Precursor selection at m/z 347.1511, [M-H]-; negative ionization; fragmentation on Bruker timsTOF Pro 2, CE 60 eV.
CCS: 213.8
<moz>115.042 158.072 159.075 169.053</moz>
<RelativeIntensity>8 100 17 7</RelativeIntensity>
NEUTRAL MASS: 348.1586
FORMULA: C20H20N4O2
SMILES: Cc1ccccc1C(C(=O)O)N1CCn2c(nnc2-c2ccccc2)C1
